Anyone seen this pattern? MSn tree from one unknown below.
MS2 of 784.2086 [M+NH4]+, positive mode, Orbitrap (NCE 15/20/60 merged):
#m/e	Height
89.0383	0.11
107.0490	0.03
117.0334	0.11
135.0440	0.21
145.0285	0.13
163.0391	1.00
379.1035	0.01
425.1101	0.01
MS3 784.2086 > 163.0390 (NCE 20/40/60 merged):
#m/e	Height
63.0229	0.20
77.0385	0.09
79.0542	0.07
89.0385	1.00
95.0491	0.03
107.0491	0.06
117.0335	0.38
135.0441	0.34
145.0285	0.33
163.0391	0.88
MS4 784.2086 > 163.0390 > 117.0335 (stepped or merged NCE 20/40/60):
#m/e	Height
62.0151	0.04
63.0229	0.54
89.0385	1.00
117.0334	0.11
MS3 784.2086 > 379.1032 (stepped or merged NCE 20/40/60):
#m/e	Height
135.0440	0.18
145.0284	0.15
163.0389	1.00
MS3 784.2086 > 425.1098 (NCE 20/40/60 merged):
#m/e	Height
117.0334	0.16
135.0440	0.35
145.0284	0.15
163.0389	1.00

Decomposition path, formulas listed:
C37H38NO18+ -(C28H31NO15)-> C9H7O3+ -(CH2O2)-> C8H5O+
C37H38NO18+ -(C19H19NO9)-> C18H19O9+
C37H38NO18+ -(C18H17NO7)-> C19H21O11+
formula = C37H34O18
class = Organic acids and derivatives > Carboxylic acids and derivatives > Hexacarboxylic acids and derivatives
smiles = CC(C)C(=O)OC(C(=O)O)C(OC(=O)C=Cc1ccc(O)c(O)c1)C(OC(=O)C=Cc1ccc(O)c(O)c1)C(OC(=O)C=Cc1ccc(O)c(O)c1)C(=O)O
